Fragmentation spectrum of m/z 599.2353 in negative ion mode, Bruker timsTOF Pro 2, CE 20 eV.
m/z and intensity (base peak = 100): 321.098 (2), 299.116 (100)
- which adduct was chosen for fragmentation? [2M-H]-
- Monoisotopic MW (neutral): 300.1222
- Neutral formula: C15H16N4O3
- Assign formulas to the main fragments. 299.116 C15H15N4O3-
- Count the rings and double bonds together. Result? 10
